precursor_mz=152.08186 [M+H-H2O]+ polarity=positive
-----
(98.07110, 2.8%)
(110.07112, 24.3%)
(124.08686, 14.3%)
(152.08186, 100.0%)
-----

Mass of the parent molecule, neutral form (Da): 169.0851
Which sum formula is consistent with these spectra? C7H11N3O2
Unsaturation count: 4
Top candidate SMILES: Cc1nnc(CCC(=O)O)n1C
Which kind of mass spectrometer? Orbitrap ID-X
CE: NCE 20%
